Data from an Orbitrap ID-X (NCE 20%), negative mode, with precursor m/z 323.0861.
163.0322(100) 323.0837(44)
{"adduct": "[M-H]-", "formula": "C18H16N2O2S", "rdbe": "12", "smiles": "Cc1ccc2nc(NC(=O)Cc3ccc4c(c3)CCO4)sc2c1"}
